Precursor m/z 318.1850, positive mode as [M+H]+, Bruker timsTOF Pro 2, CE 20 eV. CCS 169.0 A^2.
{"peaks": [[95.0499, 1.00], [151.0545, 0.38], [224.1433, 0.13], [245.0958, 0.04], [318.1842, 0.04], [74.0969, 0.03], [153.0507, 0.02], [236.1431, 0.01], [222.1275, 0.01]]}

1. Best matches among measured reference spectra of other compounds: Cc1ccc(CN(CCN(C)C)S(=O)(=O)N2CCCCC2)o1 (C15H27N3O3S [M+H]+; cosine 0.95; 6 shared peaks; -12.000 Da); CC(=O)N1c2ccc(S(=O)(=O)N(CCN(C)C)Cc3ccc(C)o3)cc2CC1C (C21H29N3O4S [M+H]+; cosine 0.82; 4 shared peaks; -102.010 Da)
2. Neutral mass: 317.1773
3. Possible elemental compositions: C14H27N3O3S (+1.3 ppm), C10H26F2N5O2P (-4.7 ppm), C14H27F4NS (-7.3 ppm); 20 CHNOPSFCl formulas within 10 ppm
4. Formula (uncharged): C14H27N3O3S
5. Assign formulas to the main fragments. 245.0958 C10H17N2O3S+; 224.1433 C8H22N3O2S+; 95.0499 C6H7O+; 74.0969 C4H12N+
6. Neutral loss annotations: C4H11N (diethylamine) to 245.0958
7. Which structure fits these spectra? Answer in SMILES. c1cc(C)oc1CN(CCN(C)C)S(=O)(=O)N(CC)CC
